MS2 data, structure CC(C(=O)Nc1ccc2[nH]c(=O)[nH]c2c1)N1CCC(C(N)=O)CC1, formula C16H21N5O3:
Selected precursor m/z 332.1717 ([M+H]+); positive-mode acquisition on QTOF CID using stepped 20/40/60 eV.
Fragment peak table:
110.097: 14 / 112.076: 5 / 120.081: 2 / 138.092: 31 / 155.119: 100 / 287.151: 3 / 315.146: 16 / 332.172: 43
